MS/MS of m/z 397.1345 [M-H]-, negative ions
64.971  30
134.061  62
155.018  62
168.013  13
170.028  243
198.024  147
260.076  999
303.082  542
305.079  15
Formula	C20H22N4O3S
Smiles	Cc1ccc(S(=O)(=O)NCc2ccccc2)cc1C(=O)NC(C)c1ncc[nH]1
Name	5-(benzylsulfamoyl)-N-[1-(1H-imidazol-2-yl)ethyl]-2-methylbenzamide
Instrument	Bruker timsTOF Pro 2
Collision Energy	40 eV
Ccs	186.9
